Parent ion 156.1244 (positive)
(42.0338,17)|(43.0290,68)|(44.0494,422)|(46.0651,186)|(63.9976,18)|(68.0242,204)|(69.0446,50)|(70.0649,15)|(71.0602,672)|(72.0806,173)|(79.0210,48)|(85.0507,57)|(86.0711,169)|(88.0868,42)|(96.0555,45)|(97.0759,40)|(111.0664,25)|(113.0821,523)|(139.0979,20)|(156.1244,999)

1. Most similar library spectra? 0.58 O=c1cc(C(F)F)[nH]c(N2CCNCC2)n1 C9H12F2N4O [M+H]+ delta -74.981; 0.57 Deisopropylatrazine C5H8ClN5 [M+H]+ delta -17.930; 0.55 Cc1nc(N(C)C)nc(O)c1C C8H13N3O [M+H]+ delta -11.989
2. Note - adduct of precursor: [M+H]+
3. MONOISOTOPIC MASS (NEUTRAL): 155.1171
4. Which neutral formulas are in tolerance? C6H13N5 (+0.2 ppm)
5. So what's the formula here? C6H13N5
6. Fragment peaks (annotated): 113.0821 C4H9N4+, 71.0602 C3H7N2+, 44.0494 C2H6N+
7. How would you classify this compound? Triazines / Aminotriazines
8. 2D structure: NC1=NC(C)N=C(N(C)C)N1
9. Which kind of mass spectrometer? Orbitrap ID-X
10. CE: merged NCE 20/45/60
